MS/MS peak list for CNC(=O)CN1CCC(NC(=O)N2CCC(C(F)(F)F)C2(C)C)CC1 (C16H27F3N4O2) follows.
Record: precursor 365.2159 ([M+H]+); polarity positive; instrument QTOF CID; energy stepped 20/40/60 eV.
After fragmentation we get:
+++, 30-100%: 198.125 152.069 139.087 365.217
++, 5-30%: 132.063
+, 0-5%: 96.082 194.079 111.061
